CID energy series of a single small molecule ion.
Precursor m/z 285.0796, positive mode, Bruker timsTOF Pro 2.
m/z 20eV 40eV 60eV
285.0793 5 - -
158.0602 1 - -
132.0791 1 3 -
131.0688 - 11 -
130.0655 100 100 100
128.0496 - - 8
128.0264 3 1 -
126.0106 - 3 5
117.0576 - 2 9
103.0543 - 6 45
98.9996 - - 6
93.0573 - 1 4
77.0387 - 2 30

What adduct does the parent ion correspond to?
[M+H]+
Peak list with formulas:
130.0655 C9H8N+; 77.0387 C6H5+
Candidate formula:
C16H13ClN2O
What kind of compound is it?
Organoheterocyclic compounds > Indoles and derivatives
Connectivity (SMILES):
O=C(Cc1c[nH]c2ccccc12)Nc1ccc(Cl)cc1
